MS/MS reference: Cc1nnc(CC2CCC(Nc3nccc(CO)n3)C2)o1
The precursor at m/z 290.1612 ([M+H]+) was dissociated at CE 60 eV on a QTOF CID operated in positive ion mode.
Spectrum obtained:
intense, > 30 % at m/z 81.046 [C4H5N2+].
moderate, 5–30 % at m/z 77.039 [C6H5+], 79.055 [C6H7+], 96.056 [C4H6N3+], 97.064, 99.056 [C4H7N2O+], 108.056 [C5H6N3+], 126.067 [C5H8N3O+].
faint, ≤ 5 % at m/z 67.055 [C5H7+], 83.061 [C4H7N2+], 109.065, 134.072 [C7H8N3+].
CCS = 166.4
